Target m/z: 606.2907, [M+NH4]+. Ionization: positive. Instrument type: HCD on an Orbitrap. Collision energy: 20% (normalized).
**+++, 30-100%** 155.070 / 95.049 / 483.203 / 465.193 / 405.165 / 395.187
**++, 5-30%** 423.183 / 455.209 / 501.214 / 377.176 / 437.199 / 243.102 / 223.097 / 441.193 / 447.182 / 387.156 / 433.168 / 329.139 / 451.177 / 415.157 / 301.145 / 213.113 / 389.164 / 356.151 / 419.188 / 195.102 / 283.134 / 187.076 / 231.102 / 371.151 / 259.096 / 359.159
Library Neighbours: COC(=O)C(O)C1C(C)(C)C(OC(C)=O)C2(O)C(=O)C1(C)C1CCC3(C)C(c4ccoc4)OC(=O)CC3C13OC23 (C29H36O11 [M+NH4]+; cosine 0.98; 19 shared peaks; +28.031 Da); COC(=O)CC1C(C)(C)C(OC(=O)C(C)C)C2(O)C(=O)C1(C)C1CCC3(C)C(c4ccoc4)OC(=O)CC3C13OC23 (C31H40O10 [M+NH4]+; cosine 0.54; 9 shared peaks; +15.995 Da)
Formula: C31H40O11
Fragments: 483.203 C27H31O8+; 155.070 C8H11O3+; 95.049 C6H7O+
Np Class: Terpenoids > Triterpenoids > Limonoids
Smiles: COC(=O)C(O)C1C(C)(C)C(OC(=O)C(C)C)C2(O)C(=O)C1(C)C1CCC3(C)C(c4ccoc4)OC(=O)CC3C13OC23
Main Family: Meliaceae
